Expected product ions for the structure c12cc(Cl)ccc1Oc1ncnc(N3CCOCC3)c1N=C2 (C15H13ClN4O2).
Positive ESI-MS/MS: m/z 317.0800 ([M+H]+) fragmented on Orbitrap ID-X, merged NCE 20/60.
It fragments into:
strong (>30%): 317.080 [C15H14ClN4O2+]
medium (5-30%): 150.011 178.006 205.017 [C10H6ClN2O+]
weak (<5%): 69.045 86.060 [C4H8NO+] 94.040 [C4H4N3+] 113.071 166.006 168.021 177.022 [C9H6ClN2+] 178.029 180.021 191.037 196.016 232.027 [C11H7ClN3O+]
